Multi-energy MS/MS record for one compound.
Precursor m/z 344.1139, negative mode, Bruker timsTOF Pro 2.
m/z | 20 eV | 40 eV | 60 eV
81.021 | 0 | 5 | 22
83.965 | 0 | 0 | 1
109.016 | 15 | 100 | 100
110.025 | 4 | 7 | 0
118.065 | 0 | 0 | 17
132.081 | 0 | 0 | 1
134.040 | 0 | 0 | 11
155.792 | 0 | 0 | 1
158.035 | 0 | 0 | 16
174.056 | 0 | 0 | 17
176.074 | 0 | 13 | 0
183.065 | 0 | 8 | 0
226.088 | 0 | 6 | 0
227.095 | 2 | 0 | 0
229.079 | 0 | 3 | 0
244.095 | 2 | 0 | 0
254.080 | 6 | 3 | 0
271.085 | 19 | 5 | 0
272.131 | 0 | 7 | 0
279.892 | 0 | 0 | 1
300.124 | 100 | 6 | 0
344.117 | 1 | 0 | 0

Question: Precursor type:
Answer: [M-H]-
Question: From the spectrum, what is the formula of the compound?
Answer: C18H19NO6
Question: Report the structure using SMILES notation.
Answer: CCOc1cc2c(cc1CNC(=O)c1ccc(C(=O)O)o1)OC(C)C2
Question: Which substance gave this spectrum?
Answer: 5-{[(5-ethoxy-2-methyl-2,3-dihydro-1-benzofuran-6-yl)methyl]carbamoyl}furan-2-carboxylic acid
